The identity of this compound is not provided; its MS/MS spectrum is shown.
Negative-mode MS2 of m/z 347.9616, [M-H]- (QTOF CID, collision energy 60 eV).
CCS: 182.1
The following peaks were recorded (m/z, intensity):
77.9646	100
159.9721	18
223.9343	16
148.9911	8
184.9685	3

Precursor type [M-H]-; M(neutral) = 347.9616 + 1.0073 = 348.9689 Da.
Taking C11H9Cl2N3O4S from the 97 candidates at 10 ppm (-0.6 ppm error, RDBE 8).
Breaking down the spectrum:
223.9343 C6H4Cl2NO2S-, loss of C5H4N2O2
77.9646 NO2S-, loss of C11H8Cl2N2O2
Fragment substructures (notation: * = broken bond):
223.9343 *NS(=O)(=O)c1cccc(Cl)c1Cl
77.9646 *NS(*)(=O)=O
Our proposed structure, Cn1nc(NS(=O)(=O)c2cccc(Cl)c2Cl)cc1C(=O)O, matches the formula C11H9Cl2N3O4S.
